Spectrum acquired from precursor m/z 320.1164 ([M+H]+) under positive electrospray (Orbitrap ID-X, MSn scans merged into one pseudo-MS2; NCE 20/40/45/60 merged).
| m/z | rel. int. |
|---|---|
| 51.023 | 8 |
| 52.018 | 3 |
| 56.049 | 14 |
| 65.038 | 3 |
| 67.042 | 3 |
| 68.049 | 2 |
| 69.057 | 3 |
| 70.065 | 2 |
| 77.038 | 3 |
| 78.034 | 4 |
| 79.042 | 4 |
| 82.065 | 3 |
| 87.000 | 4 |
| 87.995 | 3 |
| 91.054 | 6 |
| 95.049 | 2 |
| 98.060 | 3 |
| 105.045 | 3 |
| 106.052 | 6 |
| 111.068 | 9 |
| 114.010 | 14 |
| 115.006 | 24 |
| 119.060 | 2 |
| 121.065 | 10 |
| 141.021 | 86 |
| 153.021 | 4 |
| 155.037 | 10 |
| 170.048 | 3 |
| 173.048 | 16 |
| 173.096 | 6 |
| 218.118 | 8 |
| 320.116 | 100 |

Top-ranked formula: C16H18ClN3O2. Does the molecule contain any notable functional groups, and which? amide; benzene ring; pyrazole; aryl chloride. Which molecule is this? 1-{3-[(4-chloro-1H-pyrazol-1-yl)methyl]azetidin-1-yl}-2-(3-methylphenoxy)ethan-1-one. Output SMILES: Cc1cccc(OCC(=O)N2CC(Cn3cc(Cl)cn3)C2)c1.
